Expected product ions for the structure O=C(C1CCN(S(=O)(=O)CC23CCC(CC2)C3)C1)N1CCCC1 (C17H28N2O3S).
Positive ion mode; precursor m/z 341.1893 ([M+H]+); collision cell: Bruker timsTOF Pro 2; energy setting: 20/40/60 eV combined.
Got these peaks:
w (0-5%): 79.055 140.108 169.134. m (5-30%): 67.055 81.071 98.061 167.119 215.086 277.228. s (30-100%): 109.102 341.190.
